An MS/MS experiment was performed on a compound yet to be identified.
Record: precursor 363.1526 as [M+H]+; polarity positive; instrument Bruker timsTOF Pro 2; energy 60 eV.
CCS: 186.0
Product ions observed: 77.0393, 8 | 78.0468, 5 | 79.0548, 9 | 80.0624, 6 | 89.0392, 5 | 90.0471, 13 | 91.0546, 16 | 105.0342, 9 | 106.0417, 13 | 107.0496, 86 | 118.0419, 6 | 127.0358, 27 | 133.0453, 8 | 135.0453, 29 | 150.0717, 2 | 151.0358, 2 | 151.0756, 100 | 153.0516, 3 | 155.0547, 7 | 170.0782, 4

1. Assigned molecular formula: C19H20F2N2O3
2. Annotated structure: COc1ccc(CNC(=O)NC2CC2c2c(F)cccc2F)cc1OC
